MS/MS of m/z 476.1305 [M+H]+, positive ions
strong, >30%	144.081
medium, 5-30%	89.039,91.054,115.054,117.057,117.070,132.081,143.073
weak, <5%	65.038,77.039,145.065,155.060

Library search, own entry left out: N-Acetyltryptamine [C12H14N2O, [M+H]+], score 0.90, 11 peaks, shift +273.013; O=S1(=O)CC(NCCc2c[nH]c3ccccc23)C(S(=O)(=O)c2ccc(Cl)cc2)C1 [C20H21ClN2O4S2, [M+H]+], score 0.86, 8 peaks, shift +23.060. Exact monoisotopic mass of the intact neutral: 475.1236. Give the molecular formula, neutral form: C22H25N3O5S2. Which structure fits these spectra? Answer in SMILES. N(CCc1c[nH]c2ccccc12)C1CS(=O)(=O)CC1S(=O)(=O)c1ccc(NC(C)=O)cc1. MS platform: Orbitrap ID-X, MSn scans merged into one pseudo-MS2. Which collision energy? merged NCE 20/30/40/60.
